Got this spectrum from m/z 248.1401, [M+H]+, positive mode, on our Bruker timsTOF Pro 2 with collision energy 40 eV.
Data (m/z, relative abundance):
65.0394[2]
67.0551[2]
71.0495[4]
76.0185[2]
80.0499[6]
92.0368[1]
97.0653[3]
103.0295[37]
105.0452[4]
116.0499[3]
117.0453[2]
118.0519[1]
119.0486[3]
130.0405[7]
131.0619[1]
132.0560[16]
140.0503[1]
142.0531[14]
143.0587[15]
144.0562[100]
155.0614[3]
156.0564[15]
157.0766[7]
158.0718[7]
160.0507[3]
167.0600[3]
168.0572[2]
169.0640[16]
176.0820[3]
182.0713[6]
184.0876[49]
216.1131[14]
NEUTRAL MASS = 247.1321
PRECURSOR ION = C13H18N3O2+
FORMULA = C13H17N3O2
RDBE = 7
GROUPS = methoxy; nitrile; pyridine; pyrrolidine
NAME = 2-[(2S,4R)-4-methoxy-2-(methoxymethyl)pyrrolidin-1-yl]pyridine-4-carbonitrile
SMILES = COCC1CC(OC)CN1c1cc(C#N)ccn1
